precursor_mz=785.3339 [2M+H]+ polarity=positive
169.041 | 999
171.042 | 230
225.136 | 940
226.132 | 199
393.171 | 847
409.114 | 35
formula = C19H25ClN4O3
groups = methoxy, secondary amine, benzene ring, pyrrolidine, pyrimidine, aryl chloride
smiles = COc1ccc(C(C)NC2CCN(c3cc(=O)n(C)c(=O)n3C)C2)c(Cl)c1
instrument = Bruker timsTOF Pro 2
collision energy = 40 eV
ccs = 259.1
